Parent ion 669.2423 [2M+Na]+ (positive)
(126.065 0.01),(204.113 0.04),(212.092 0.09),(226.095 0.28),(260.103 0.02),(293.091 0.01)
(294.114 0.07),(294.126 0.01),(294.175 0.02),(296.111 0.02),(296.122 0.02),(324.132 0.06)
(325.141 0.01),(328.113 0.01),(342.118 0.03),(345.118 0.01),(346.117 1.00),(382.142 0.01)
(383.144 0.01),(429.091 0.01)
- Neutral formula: C18H17N3O3
- Formula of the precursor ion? C36H34N6NaO6+
- Sum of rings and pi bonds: 12
- Translate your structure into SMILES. CNC(=O)Cn1ccc2ccc(NC(=O)c3ccccc3O)cc21
- Which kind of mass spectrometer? Bruker timsTOF Pro 2
- CE: 40 eV
- Collision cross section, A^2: 235.0
